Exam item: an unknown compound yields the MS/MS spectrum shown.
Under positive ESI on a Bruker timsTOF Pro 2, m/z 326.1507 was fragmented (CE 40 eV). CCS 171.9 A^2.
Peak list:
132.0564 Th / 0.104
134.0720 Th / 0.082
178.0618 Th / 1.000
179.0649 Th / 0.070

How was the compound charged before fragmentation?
[M+H]+
What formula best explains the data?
C18H19N3O3
Structure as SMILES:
COc1ccc(C(C)COC(=O)c2cnc3c(c2)ncn3C)cc1
